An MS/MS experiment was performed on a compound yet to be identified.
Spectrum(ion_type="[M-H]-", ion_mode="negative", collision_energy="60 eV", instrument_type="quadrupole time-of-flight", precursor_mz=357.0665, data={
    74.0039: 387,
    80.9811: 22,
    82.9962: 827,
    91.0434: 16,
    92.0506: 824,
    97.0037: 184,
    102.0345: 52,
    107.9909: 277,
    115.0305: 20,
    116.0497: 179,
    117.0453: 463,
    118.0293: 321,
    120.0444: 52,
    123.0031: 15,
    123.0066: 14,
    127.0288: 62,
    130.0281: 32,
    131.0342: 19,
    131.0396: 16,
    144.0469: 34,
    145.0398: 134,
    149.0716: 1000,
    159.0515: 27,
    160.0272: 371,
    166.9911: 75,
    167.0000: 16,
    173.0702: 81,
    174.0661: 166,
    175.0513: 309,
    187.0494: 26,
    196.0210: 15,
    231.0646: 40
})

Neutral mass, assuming [M-H]-: 357.0665 + 1.0073 = 358.0738 Da.
Accurate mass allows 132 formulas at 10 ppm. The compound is C16H14N4O4S (+0.6 ppm, 12 rings plus double bonds).
So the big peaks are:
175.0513 C9H7N2O2-, loss of C7H6N2O2S
174.0661 C9H8N3O-, loss of C7H5NO3S
149.0716 C8H9N2O-, loss of C8H4N2O3S
118.0293 C7H4NO-, loss of C9H9N3O3S
117.0453 C7H5N2-, loss of C9H8N2O4S
116.0497 C8H6N-, loss of C8H7N3O4S
97.0037 C3HN2O2-, loss of C13H12N2O2S
92.0506 C6H6N-, loss of C10H7N3O4S
82.9962 C4H3S-, loss of C12H10N4O4
Matched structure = N-methyl-3-{2-[2-oxo-5-(thiophen-2-yl)-2,3-dihydro-1,3,4-oxadiazol-3-yl]acetamido}benzamide, C16H14N4O4S, CNC(=O)c1cccc(NC(=O)Cn2nc(-c3cccs3)oc2=O)c1
Isomers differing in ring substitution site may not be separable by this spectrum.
